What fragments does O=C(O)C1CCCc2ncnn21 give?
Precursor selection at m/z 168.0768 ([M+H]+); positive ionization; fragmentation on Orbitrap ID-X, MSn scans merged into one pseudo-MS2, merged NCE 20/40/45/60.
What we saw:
Peak m/z	Relative intensity	Ion
43.0291	0.04
51.0229	0.03	C4H3+
53.0385	0.05	C4H5+
54.0338	0.02
68.0494	0.05
83.0476	0.04	C3H5N3+
95.0603	0.07	C5H7N2+
96.0443	0.06
96.0555	0.16	C4H6N3+
120.0555	0.03	C6H6N3+
122.0712	0.68	C6H8N3+
123.0790	0.09	C6H9N3+
140.0818	0.07	C6H10N3O+
168.0769	1.00	C7H10N3O2+
